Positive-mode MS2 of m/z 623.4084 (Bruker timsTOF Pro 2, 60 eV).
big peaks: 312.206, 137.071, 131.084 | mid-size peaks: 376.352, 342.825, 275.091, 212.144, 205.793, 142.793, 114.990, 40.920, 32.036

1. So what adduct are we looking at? [2M+H]+
2. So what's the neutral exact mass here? 311.1998
3. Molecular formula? C19H25N3O
4. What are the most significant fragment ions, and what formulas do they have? 312.206 C19H26N3O+, 137.071 C7H9N2O+, 131.084 C10H11+
5. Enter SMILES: Cc1ccc2c(c1)CN(C(=O)C(C)c1cnn(C)c1)C(C)(C)C2
